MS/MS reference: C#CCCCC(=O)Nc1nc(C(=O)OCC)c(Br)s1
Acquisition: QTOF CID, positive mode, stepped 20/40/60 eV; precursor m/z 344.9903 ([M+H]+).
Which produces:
strong (>30%): 204.907 [C4H2BrN2OS+] 298.949 [C10H8BrN2O2S+] 250.949 [C6H8BrN2O2S+]
medium (5-30%): 176.912 [C3H2BrN2S+] 244.939 [C7H6BrN2OS+] 256.939 [C8H6BrN2OS+] 132.940 270.954 [C9H8BrN2OS+] 97.994 344.991 [C12H14BrN2O3S+]
Ion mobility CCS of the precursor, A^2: 166.4
